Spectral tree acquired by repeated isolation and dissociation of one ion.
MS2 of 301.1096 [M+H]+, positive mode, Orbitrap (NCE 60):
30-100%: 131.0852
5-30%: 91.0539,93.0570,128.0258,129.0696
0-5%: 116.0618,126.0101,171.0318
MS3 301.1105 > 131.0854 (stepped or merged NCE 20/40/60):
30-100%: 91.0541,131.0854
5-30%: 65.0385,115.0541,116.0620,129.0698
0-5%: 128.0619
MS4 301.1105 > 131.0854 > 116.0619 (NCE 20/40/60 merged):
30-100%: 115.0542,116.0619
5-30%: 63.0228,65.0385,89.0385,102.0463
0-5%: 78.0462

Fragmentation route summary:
C17H18ClN2O+ -(C7H7ClN2O)-> C10H11+ -(CH3)-> C9H8+
Formula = C17H17ClN2O
Smiles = O=C(Nc1ccc(Cl)cc1)NC1CCCc2ccccc21
